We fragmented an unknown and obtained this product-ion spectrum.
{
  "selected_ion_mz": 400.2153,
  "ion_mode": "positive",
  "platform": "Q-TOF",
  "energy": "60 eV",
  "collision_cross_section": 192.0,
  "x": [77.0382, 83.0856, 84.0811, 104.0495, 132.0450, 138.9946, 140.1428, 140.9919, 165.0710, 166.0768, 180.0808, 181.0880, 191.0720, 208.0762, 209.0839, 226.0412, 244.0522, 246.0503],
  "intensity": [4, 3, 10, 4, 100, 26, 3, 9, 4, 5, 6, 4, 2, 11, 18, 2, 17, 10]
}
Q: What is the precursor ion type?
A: [M+H]+
Q: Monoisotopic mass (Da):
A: 399.2077
Q: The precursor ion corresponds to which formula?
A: C23H31ClN3O+
Q: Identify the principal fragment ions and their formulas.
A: 244.0522 C14H11ClNO+; 208.0762 C14H10NO+; 138.9946 C7H4ClO+; 132.0450 C8H6NO+; 84.0811 C5H10N+
Q: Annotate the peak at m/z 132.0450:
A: C8H6NO+
Q: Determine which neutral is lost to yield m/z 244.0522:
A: C9H20N2
Q: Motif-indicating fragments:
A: 84.0811 = tetrahydropyridinium (piperidine type), 77.0382 = phenyl
Q: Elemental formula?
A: C23H30ClN3O
Q: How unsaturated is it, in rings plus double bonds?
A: 10
Q: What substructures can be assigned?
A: amide, secondary amine, benzene ring, piperidine, aryl chloride
Q: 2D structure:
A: CC1(C)CC(NCc2cccc(NC(=O)c3ccccc3Cl)c2)CC(C)(C)N1
